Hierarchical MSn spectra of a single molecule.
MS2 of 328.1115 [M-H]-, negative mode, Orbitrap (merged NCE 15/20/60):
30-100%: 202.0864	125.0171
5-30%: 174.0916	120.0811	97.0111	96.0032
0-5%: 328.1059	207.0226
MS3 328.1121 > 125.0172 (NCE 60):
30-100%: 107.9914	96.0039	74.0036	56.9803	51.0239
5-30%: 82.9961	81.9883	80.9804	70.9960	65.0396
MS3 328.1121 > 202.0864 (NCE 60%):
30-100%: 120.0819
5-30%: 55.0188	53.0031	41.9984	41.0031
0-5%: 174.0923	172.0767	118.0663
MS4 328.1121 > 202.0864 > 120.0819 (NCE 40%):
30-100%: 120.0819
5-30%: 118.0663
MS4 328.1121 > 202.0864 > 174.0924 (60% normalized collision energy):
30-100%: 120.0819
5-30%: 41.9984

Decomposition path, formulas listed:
C17H18N3O2S- -(C12H13NO2)-> C5H5N2S-
C17H18N3O2S- -(C5H6N2S)-> C12H12NO2- -(C4H2O2)-> C8H10N-
C17H18N3O2S- -(C5H6N2S)-> C12H12NO2- -(CO)-> C11H12NO-
Question: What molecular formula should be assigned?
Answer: C17H19N3O2S
Question: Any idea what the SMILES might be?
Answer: Cc1ccc(NC(=O)CCC(=O)NN=Cc2cccs2)cc1C
